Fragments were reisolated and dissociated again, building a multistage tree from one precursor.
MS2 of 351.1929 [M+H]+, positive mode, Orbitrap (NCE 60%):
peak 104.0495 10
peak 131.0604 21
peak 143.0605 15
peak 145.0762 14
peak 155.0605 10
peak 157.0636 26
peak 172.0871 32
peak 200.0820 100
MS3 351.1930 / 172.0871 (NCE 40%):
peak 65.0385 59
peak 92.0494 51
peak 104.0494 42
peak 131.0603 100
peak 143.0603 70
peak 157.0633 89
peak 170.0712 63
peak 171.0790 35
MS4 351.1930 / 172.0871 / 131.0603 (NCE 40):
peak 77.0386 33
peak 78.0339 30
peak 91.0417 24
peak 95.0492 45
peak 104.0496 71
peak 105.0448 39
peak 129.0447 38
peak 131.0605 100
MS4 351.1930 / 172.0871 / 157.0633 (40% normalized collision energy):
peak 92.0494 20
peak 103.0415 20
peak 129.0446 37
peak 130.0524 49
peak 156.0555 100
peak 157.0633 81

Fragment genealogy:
C19H23N6O+, minus C9H13N3O gives C10H10N3+, minus C2H3N gives C8H7N2+
C19H23N6O+, minus C9H13N3O gives C10H10N3+, minus CH3 gives C9H7N3+
Suggest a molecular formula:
C19H22N6O
Structure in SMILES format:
Cn1ccc(Nc2ccc(C(=O)N3CCC(c4ncc[nH]4)CC3)cc2)n1
